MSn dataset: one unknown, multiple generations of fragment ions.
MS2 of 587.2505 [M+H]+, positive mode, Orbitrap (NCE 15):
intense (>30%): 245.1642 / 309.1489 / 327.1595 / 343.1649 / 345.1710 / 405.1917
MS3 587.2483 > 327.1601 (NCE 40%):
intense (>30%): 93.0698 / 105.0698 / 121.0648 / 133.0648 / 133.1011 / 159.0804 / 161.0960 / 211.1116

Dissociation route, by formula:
C31H39O11+ -(C11H16O7)-> C20H23O4+
1. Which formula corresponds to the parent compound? C31H38O11
2. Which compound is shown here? Baccatin III
3. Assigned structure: CC(=O)OC1C(=O)C2(C)C(O)CC3OCC3(OC(C)=O)C2C(OC(=O)c2ccccc2)C2(O)CC(O)C(C)=C1C2(C)C
